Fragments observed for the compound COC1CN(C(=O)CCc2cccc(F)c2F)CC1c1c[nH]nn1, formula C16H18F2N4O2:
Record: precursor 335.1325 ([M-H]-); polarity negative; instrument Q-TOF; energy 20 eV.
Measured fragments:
- >30%: 167.094 [C7H11N4O-]; 335.133 [C16H17F2N4O2-]
- 5-30%: 303.106 [C15H13F2N4O-]; 290.140
- <5%: 135.067 [C6H7N4-]
